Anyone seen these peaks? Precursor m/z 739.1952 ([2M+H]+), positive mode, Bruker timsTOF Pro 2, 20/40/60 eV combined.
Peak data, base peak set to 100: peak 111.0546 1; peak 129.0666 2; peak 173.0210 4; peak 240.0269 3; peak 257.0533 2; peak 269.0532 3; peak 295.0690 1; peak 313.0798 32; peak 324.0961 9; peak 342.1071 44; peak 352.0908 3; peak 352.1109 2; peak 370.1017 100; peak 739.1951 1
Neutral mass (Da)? 369.0936. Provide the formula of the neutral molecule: C16H14F3N3O4. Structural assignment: O=C1CN(C(=O)c2cc(-c3ccccc3C(F)(F)F)on2)CC(CO)N1.
